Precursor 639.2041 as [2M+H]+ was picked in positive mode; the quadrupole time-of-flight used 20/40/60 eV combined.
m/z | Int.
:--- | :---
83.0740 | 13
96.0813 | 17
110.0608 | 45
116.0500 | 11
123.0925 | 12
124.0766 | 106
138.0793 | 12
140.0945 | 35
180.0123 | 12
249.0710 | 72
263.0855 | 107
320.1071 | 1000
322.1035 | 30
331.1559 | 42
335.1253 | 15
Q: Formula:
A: C15H17N3O3S
Q: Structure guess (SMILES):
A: N1CC2C(CCCN2S(=O)(=O)c2ccc(C#N)c(C)c2)C1=O
